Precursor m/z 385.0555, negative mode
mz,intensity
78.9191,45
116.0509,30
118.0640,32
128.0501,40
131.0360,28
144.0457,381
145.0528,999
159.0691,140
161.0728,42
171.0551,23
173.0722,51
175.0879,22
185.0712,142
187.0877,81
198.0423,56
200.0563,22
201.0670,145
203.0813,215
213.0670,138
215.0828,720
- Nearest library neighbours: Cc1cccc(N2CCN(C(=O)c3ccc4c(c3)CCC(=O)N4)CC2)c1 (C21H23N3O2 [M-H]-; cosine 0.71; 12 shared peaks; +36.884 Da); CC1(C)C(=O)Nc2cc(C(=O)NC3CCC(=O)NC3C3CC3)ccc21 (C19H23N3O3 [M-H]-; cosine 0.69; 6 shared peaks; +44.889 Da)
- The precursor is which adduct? [M-H]-
- what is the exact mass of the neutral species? 386.0630
- What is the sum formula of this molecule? C19H19BrN2O2
- Assign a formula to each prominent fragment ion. 215.0828 C12H11N2O2-, 203.0813 C11H11N2O2-, 201.0670 C11H9N2O2-, 145.0528 C9H7NO-, 144.0457 C9H6NO-
- Diagnostic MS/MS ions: 78.9191 = bromide
- Contained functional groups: amide, lactam, benzene ring, aryl bromide
- Putative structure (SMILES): CN(CCc1ccc(Br)cc1)C(=O)c1ccc2c(c1)CCC(=O)N2
- Which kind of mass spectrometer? Bruker timsTOF Pro 2
- Which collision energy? 60 eV
- CCS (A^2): 193.3
